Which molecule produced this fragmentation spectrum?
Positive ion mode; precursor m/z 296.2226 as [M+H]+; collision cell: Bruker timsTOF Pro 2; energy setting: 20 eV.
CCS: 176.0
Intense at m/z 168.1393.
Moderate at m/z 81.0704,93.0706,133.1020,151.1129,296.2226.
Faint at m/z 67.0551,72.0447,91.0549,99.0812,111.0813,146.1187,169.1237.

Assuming [M+H]+, subtracting the adduct gives 296.2226 - 1.0073 = 295.2153 Da for the neutral.
Accurate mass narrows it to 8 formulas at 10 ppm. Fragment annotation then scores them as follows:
C17H29NO3 +2.0 ppm, 99%
C11H30N5O2P +5.5 ppm, 7%
C15H26FN5 -6.4 ppm, 16%
C10H26FN7O2 +7.2 ppm, 7%
m/z 168.1393 -> C10H18NO+ (from C17H29NO3); no match within C15H26FN5.
Taking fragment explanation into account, C17H29NO3 ranks highest (+2.0 ppm; RDBE 4).
Breaking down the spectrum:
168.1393 C10H18NO+, loss of C7H12O2
151.1129 C10H15O+, loss of C7H15NO2
133.1020 C10H13+, loss of C7H17NO3
93.0706 C7H9+, loss of C10H21NO3
81.0704 C6H9+, loss of C11H21NO3
Assign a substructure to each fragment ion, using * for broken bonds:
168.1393 *NC(=O)C1CC1C1CCCCC1
151.1129 *C(=O)C1CC1C1CCCCC1
93.0706 *C(*)C1CCCCC1
81.0704 *C1CCCCC1
Identification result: 2-cyclohexyl-N-[4-(2-hydroxyethyl)oxan-4-yl]cyclopropane-1-carboxamide (C17H29NO3) with SMILES O=C(NC1(CCO)CCOCC1)C1CC1C1CCCCC1.
